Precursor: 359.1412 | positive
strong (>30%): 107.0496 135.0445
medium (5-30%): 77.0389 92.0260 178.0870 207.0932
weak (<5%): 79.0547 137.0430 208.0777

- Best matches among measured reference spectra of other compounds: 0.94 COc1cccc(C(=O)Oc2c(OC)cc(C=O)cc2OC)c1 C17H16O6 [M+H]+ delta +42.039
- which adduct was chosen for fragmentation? [M+H]+
- Formulas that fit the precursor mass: C19H19FN2O4 (+2.9 ppm), C27H18O (-5.1 ppm), C10H23ClN6O6 (-7.9 ppm), C10H27N6O2PS2 (-9.9 ppm); 93 CHNOPSFCl formulas within 10 ppm
- From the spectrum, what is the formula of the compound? C19H19FN2O4
- Tentative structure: COc1cccc(C(=O)NCCNC(=O)C2Cc3cc(F)ccc3O2)c1
- Can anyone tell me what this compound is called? N-{2-[(5-fluoro-2,3-dihydro-1-benzofuran-2-yl)formamido]ethyl}-3-methoxybenzamide
- MS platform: Bruker timsTOF Pro 2
- CE: 40 eV
- Collision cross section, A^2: 190.9
